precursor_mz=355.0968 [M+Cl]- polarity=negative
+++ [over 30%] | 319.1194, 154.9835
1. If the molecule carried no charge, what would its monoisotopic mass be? 320.1273
2. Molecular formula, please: C18H16N4O2
3. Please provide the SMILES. NC(=O)c1cccc(CCNC(=O)c2ccc3nccnc3c2)c1
4. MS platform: Orbitrap ID-X
5. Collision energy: NCE 20
